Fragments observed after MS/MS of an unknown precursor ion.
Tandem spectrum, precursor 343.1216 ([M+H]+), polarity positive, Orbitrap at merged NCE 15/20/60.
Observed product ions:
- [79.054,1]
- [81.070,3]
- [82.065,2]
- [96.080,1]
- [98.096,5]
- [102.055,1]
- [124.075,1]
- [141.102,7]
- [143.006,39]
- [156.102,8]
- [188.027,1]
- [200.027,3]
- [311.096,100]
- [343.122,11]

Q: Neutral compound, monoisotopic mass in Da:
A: 342.1146
Q: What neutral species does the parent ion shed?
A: CH4O (methanol) to 311.096
Q: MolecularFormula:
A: C16H20ClFN2O3
Q: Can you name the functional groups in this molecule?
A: amide; methoxy; carbamate; benzene ring; piperidine; aryl fluoride; aryl chloride
Q: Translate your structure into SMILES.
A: N(CC1CCN(C(=O)OC)CC1)C(=O)Cc1c(F)cccc1Cl
